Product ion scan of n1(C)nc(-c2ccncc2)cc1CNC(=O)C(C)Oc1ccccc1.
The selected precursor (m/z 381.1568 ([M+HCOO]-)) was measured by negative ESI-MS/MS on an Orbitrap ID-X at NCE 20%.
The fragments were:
335.1504   100 C19H19N4O2-
263.1291   76
44.9977   28
73.0289   22 C3H5O2-
158.0716   15 C9H8N3-
93.0340   5 C6H5O-
71.0132   2 C3H3O2-
241.1085   2 C13H13N4O-
